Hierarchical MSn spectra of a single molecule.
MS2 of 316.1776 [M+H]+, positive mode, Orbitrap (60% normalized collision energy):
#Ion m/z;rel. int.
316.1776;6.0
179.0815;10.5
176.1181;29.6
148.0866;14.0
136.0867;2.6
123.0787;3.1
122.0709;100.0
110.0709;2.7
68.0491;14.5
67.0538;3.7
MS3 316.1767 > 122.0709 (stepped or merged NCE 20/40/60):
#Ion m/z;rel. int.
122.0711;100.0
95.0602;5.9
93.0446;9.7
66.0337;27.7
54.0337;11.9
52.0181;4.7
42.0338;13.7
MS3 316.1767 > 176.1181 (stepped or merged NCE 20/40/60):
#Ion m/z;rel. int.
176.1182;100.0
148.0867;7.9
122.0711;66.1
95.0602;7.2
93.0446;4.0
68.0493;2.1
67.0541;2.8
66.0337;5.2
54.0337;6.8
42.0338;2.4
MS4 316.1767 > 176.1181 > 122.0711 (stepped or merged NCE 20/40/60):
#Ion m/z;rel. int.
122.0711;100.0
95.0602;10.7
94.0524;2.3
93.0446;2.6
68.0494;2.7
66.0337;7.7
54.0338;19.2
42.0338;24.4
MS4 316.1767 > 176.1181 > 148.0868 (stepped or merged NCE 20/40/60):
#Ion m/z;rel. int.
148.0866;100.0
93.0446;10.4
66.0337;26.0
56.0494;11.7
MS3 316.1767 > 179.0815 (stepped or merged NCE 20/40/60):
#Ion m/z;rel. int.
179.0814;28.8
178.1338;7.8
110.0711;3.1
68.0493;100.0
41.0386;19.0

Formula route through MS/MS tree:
C16H22N5O2+ -(C10H14N2O2)-> C6H8N3+
C16H22N5O2+ -(C6H8N2O2)-> C10H14N3+ -(C4H6)-> C6H8N3+
C16H22N5O2+ -(C6H8N2O2)-> C10H14N3+ -(C2H4)-> C8H10N3+
C16H22N5O2+ -(C7H11N3)-> C9H11N2O2+
FORMULA: C16H21N5O2
SMILES: Cc1cc(N2CCC(N3CC(=O)N(C4CC4)C3=O)CC2)ncn1
